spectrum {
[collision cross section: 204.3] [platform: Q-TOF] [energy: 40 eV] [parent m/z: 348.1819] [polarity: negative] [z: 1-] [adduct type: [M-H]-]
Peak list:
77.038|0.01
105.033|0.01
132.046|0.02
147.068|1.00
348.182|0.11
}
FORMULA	C20H23N5O
FRAGMENTS	147.068 C7H7N4-
RDBE	12
GROUPS	amide, tertiary amine, benzene ring, pyridine, piperidine
SMILES	Cc1nc2ccc(NC(=O)C3CCCCN3Cc3ccccc3)cn2n1
